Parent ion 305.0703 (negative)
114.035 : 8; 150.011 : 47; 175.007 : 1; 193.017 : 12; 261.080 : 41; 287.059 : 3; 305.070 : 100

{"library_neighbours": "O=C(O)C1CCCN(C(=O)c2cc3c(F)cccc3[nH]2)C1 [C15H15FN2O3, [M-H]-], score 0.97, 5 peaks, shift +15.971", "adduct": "[M-H]-", "formula": "C15H15ClN2O3", "fragments": "261.080 C14H14ClN2O-, 193.017 C9H6ClN2O-, 150.011 C8H5ClN-", "neutral_losses": "CO2 (carbon dioxide) to 261.080", "rdbe": "9", "groups": "carboxylic acid; amide; benzene ring; indole; piperidine; aryl chloride", "smiles": "c1c(C(=O)N2CCCC(C(=O)O)C2)[nH]c2ccc(Cl)cc12", "instrument": "Bruker timsTOF Pro 2", "collision_energy": "stepped 20/40/60 eV", "ccs": "169.5"}
